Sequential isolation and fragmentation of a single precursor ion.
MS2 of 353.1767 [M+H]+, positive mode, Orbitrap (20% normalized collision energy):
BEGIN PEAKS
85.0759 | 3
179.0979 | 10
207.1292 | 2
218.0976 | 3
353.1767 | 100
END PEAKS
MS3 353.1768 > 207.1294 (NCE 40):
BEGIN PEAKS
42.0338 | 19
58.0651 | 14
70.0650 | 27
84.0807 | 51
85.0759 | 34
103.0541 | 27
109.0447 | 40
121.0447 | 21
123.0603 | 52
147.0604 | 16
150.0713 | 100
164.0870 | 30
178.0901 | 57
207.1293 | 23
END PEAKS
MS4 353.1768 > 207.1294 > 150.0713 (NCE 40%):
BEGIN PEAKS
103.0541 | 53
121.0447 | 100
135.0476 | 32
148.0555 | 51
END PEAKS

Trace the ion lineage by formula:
C20H22FN4O+ -(C8H6N2O)-> C12H16FN2+ -(C3H7N)-> C9H9FN+
FORMULA	C20H21FN4O
SMILES	C(C)(C(=O)N1CCNC(c2cccc(F)c2)C1)n1cnc2ccccc21
